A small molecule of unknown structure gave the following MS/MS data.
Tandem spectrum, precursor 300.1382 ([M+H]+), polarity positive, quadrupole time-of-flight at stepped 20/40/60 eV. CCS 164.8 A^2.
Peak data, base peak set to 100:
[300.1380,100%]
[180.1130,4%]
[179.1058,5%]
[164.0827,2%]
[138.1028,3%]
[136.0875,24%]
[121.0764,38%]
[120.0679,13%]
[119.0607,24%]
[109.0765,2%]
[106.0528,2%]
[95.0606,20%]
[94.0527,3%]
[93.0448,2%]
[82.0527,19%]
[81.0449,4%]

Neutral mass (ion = [M+H]+): 300.1382 - 1.0073 = 299.1309 Da.
Formula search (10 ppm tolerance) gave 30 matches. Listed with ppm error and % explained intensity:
C11H15F2N7O +1.0 ppm, 100%
C13H19ClFN5 -1.3 ppm, 100%
C13H21N3O3S +1.9 ppm, 100%
C14H14FN7 +4.9 ppm, 100%
C11H18FN7S -6.4 ppm, 100%
Fragment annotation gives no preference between C13H21N3O3S and C14H14FN7; C13H21N3O3S is the formula (+1.9 ppm, RDBE 5).
Fragment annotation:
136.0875 C7H10N3+, loss of C6H12O3S
121.0764 C7H9N2+, loss of C6H13NO3S
119.0607 C7H7N2+, loss of C6H15NO3S
95.0606 C5H7N2+, loss of C8H15NO3S
82.0527 C4H6N2+, loss of C9H16NO3S
Result: N-{5H,6H,7H,8H-imidazo[1,2-a]pyridin-6-yl}-2-(2-methylpropanesulfonyl)acetamide | C13H21N3O3S | CC(C)CS(=O)(=O)CC(=O)NC1CCc2nccn2C1
